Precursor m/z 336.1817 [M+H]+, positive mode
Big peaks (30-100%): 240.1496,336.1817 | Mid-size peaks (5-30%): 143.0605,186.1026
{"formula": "C19H21N5O", "fragments": "240.1496 C15H18N3+, 186.1026 C11H12N3+, 143.0605 C9H7N2+", "rdbe": "12", "smiles": "C1CCN(Cc2ccc3nccnc3c2)CC1COc1cnccn1", "instrument": "Orbitrap ID-X", "collision_energy": "NCE 20%"}
